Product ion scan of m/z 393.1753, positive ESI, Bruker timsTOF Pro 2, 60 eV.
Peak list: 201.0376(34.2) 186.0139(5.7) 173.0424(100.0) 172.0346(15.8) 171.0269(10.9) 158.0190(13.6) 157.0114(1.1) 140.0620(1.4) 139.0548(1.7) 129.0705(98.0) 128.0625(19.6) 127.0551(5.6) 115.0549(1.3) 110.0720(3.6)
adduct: [M+H]+
neutral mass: 392.1671
precursor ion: C22H25N4OS+
fragments: 201.0376 C12H9OS+, 173.0424 C11H9S+, 172.0346 C11H8S+, 171.0269 C11H7S+, 158.0190 C10H6S+
formula: C22H24N4OS
rdbe: 13
groups: amide; aniline nitrogen; benzene ring; piperidine; thiophene
smiles: Cc1ccc(-c2ccsc2C(=O)N2CCC(N(C)c3cccnn3)CC2)cc1
name: N-methyl-N-{1-[3-(4-methylphenyl)thiophene-2-carbonyl]piperidin-4-yl}pyridazin-3-amine
